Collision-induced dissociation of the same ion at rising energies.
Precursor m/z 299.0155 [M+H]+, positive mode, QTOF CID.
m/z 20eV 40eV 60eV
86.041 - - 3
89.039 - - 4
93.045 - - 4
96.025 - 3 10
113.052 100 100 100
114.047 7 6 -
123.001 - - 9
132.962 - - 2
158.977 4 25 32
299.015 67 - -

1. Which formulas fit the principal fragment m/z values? 113.052 C5H6FN2+, 96.025 C5H3FN+
2. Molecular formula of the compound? C13H9Cl2FN2O
3. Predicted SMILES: O=C(Cc1ccc(Cl)cc1Cl)Nc1ccncc1F
